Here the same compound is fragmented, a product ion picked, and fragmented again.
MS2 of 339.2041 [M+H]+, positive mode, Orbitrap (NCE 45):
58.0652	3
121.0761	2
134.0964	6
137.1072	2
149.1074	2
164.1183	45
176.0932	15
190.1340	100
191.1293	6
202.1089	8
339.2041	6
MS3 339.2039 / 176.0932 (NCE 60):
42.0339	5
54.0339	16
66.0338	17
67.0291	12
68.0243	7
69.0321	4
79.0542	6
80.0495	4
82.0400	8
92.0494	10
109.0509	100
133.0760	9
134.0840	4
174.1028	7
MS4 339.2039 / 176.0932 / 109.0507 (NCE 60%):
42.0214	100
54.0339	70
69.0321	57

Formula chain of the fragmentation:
C17H23N8+, minus C9H13N3 gives C8H10N5+
Formula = C17H22N8
Smiles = Cc1cc(N2CCN(c3nc(C)nc(C)c3C)CC2)n2ncnc2n1
